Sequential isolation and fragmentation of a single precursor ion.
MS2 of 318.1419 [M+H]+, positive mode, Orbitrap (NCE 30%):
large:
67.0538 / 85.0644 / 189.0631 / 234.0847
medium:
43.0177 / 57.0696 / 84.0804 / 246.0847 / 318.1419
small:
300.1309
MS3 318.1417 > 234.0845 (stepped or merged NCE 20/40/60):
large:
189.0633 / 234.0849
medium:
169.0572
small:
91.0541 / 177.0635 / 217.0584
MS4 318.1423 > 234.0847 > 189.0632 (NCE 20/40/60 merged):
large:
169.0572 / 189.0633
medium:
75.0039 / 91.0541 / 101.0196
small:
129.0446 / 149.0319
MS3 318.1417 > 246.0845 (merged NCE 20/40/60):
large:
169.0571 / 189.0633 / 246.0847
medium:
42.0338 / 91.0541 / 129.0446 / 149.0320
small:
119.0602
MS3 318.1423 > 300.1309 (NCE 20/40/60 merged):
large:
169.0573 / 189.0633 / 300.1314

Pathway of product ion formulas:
C14H19F3N3O2+ -(C5H8O)-> C9H11F3N3O+ -(CH3NO)-> C8H8F3N2+
C14H19F3N3O2+ -(C4H8O)-> C10H11F3N3O+
C14H19F3N3O2+ -(H2O)-> C14H17F3N3O+
1. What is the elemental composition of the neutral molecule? C14H18F3N3O2
2. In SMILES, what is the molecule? O=C(Cn1nc(C(F)(F)F)cc1C1CC1)NCC1CCCO1
